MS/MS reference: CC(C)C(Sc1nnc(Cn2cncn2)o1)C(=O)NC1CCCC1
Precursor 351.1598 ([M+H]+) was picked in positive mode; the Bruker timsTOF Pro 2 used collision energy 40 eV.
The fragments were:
69.0704 77
70.0406 45
83.0492 50
89.0421 27
100.0764 42
112.0762 97
114.9967 36
159.0591 26
168.0533 31
184.0284 45
186.0701 32
206.1043 100
Collision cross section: 185.8
